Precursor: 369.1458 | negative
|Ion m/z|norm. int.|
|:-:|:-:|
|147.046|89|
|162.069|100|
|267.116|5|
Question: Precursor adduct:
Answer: [M-H]-
Question: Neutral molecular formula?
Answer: C20H22N2O5
Question: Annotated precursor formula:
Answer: C20H21N2O5-
Question: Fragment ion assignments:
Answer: 267.116 C16H15N2O2-, 162.069 C10H10O2-, 147.046 C9H7O2-
Question: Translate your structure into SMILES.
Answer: C1(CC(=O)O)c2cc(OC)c(OC)cc2CCN1C(=O)c1cccc(C)n1
Question: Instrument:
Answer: Bruker timsTOF Pro 2
Question: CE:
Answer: 40 eV
Question: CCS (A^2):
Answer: 197.8
